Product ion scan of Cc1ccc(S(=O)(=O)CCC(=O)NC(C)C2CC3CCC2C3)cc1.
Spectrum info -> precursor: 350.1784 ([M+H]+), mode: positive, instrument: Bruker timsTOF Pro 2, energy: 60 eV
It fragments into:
- > 30 %: 81.071, 111.027, 139.022
- 5–30 %: 77.039, 79.055, 91.055, 123.117
- ≤ 5 %: 67.055, 95.049
